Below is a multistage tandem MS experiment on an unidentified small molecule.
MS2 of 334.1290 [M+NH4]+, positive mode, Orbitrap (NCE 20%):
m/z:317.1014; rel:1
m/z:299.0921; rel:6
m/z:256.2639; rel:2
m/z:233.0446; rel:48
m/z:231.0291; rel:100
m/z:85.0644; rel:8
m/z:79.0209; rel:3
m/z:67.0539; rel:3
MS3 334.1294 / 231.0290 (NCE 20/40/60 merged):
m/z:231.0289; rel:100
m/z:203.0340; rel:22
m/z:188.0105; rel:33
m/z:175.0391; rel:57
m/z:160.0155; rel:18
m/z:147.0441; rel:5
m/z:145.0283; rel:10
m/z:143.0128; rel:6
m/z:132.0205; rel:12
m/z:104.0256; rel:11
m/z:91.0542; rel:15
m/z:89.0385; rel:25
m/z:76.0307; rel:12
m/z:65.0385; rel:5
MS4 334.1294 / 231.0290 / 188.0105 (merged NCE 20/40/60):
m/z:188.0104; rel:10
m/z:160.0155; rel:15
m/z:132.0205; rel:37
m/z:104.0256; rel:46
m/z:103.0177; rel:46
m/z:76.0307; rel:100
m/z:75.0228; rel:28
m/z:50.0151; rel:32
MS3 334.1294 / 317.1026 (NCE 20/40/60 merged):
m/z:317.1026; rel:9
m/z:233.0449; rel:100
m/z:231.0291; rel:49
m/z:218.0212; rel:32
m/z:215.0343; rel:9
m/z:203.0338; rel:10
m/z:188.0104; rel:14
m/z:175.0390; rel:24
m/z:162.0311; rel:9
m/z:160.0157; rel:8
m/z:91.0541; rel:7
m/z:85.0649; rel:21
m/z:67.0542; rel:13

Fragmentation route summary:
C17H20NO6+, minus C5H13NO gives C12H7O5+, minus C2H3O gives C10H4O4+
C17H20NO6+, minus H3N gives C17H17O6+
Predicted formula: C17H16O6. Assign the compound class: Furanocoumarins. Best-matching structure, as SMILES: COc1c2ccoc2c(OCC2OC2(C)C)c2oc(=O)ccc12. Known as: Byakangelicol. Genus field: Angelica.
